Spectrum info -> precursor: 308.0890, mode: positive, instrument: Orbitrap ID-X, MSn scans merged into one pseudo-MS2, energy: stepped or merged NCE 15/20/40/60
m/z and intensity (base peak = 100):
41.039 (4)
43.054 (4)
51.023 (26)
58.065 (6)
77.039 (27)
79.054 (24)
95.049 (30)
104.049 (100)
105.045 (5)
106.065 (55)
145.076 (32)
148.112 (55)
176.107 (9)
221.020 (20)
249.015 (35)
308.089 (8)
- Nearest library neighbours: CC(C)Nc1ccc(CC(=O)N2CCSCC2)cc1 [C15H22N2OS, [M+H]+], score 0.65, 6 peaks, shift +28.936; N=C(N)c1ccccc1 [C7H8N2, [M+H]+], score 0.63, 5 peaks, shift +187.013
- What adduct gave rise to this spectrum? [M+H]+
- Formulas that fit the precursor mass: C14H17N3OS2 (+1.4 ppm), C11H15F6NS (-4.0 ppm), C10H18Cl2F3N3 (-4.1 ppm), C13H13N3O6 (+4.2 ppm); 31 CHNOPSFCl formulas within 5 ppm
- Which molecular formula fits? C14H17N3OS2
- Note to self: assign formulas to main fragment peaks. 249.015 C11H9N2OS2+; 221.020 C10H9N2S2+; 176.107 C11H14NO+; 148.112 C10H14N+; 106.065 C7H8N+; 104.049 C7H6N+; 79.054 C6H7+; 77.039 C6H5+
- Give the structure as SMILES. Cc1nnc(SC(C(=O)NC(C)C)c2ccccc2)s1
